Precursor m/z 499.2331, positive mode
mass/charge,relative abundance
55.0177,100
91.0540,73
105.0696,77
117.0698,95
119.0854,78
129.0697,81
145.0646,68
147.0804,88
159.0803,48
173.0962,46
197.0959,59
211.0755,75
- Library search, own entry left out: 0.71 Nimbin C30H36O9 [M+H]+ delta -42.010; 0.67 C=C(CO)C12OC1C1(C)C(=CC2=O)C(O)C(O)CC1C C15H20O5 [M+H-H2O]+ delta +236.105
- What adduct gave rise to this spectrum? [M+H]+
- What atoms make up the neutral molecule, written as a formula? C28H34O8
- Major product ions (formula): 211.0755 C14H11O2+; 147.0804 C10H11O+; 129.0697 C10H9+; 119.0854 C9H11+; 117.0698 C9H9+; 105.0696 C8H9+; 91.0540 C7H7+; 55.0177 C3H3O+
- What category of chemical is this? Triterpenoids
- What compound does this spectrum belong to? Deacetylnimbin
- Compound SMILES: COC(=O)CC1C2(C)C3=C(C)C(c4ccoc4)CC3OC2C(O)C2C(C)(C(=O)OC)C=CC(=O)C21C
- Documented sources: Azadirachta indica
- Instrument: Orbitrap ID-X
- Which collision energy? NCE 60
